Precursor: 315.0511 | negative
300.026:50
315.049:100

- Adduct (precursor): [M-H]-
- Assigned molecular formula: C16H12O7
- Functional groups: phenol, methoxy, benzene ring
- Structure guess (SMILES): COc1c(O)cc2oc(-c3ccc(O)c(O)c3)cc(=O)c2c1O
- Exam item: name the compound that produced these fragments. 6-Methoxyluteolin
- Natural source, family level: Asteraceae
- MS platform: Orbitrap ID-X
- Energy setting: NCE 20
